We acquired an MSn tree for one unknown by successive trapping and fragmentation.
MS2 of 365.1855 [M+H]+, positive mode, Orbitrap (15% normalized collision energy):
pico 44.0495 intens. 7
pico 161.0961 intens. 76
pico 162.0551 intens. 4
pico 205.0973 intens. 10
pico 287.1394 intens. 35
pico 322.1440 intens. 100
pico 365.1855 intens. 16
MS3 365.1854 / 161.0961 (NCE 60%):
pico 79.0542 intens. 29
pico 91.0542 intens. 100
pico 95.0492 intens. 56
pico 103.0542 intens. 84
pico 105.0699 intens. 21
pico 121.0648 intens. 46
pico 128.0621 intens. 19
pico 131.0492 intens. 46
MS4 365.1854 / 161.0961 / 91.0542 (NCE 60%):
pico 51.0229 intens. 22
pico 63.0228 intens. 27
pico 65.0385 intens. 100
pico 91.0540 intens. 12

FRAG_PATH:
C22H25N2O3+, minus C11H12N2O2 gives C11H13O+, minus C4H6O gives C7H7+
FORMULA: C22H24N2O3
SMILES: C1CC1(CNC(=O)C1CN(C)C(=O)c2ccccc21)c1ccccc1OC
